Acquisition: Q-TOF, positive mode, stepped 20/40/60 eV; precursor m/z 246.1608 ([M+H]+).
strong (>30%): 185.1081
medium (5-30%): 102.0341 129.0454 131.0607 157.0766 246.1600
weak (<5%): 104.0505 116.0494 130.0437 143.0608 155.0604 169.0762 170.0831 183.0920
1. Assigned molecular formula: C14H19N3O
2. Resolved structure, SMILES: N#Cc1ccc(N2CCC(NCCO)CC2)cc1
